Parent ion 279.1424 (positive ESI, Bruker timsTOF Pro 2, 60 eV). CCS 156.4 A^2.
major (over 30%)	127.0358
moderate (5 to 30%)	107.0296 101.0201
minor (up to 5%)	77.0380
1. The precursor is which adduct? [M+H]+
2. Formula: C14H16F2N4
3. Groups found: tertiary amine, benzene ring, piperidine, aryl fluoride
4. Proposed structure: Fc1cccc(F)c1CN1CCCCC1c1nc[nH]n1
5. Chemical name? 1-[(2,6-difluorophenyl)methyl]-2-(1H-1,2,4-triazol-3-yl)piperidine
